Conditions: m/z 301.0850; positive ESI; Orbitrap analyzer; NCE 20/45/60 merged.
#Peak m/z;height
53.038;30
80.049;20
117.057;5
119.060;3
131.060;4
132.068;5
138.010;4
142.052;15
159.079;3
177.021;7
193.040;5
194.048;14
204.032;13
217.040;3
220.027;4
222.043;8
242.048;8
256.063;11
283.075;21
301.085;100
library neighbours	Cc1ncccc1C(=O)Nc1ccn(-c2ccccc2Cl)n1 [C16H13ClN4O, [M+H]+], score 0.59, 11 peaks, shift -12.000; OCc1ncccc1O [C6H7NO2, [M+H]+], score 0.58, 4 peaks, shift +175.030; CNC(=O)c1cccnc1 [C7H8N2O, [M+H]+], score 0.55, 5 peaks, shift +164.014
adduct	[M+H]+
neutral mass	300.0778
formula	C15H13ClN4O
fragments	283.075 C15H12ClN4+, 256.063 C14H11ClN3+, 242.048 C13H9ClN3+, 204.032 C10H7ClN3+, 194.048 C9H9ClN3+, 142.052 C9H6N2+, 80.049 C5H6N+, 53.038 C4H5+
name	N-[1-(2-chlorophenyl)-1H-pyrazol-3-yl]-2-(1-cyanocyclopropyl)acetamide
smiles	N#CC1(CC(=O)Nc2ccn(-c3ccccc3Cl)n2)CC1
